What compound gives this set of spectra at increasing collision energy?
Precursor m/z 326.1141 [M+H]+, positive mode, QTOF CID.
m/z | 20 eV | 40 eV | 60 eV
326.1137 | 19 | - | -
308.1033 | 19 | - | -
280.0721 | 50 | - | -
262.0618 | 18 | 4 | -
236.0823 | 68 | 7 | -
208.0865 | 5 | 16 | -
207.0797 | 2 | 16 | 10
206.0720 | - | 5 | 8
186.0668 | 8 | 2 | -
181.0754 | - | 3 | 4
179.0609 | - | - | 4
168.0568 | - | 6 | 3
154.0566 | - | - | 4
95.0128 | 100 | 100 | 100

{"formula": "C17H15N3O4", "smiles": "c1(C(=O)OCC)ccn(-c2ccccc2NC(=O)c2ccoc2)n1", "name": "ethyl 1-[2-(furan-3-amido)phenyl]-1H-pyrazole-3-carboxylate"}
